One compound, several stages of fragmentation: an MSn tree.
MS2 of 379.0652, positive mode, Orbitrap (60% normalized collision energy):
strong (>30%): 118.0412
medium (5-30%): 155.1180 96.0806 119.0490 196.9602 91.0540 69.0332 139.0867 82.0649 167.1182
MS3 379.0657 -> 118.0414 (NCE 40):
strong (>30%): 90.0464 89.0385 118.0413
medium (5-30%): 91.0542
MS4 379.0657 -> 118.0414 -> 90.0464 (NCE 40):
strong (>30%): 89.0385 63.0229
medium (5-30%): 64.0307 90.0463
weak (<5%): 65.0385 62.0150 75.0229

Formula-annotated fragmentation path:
C17H20BrN2O3+ -(C9H14BrN2O2)-> C8H6O+ -(CO)-> C7H6+
PRECURSOR_TYPE: [M+H]+
Identify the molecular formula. C17H19BrN2O3
Proposed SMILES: O=C1CC2(CCN(C(=O)C3COc4ccc(Br)cc43)CC2)CN1
